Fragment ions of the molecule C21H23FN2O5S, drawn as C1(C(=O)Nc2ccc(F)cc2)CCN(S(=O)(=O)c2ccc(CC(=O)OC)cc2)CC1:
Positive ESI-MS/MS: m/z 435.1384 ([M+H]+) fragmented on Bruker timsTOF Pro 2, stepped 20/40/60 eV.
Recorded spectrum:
high [above 30% of base peak]: 149.060; 177.067; 213.022; 242.049; 296.096; 324.090 | mid [5-30%]: 89.039; 121.065
Ion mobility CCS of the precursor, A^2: 199.6
